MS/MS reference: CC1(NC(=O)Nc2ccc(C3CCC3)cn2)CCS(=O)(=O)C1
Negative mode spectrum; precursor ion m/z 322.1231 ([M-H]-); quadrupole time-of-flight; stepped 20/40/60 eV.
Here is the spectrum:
92.050:100 "C6H6N-",223.011:6,265.980:5
CCS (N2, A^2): 207.0
